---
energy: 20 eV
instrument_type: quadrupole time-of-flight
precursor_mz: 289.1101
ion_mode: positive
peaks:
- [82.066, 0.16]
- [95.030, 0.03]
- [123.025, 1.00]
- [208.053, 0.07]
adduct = [M+H]+
formula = C14H13FN4O2
smiles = CCC(CC#N)NC(=O)c1noc(-c2ccc(F)cc2)n1
name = N-(1-cyanobutan-2-yl)-5-(4-fluorophenyl)-1,2,4-oxadiazole-3-carboxamide
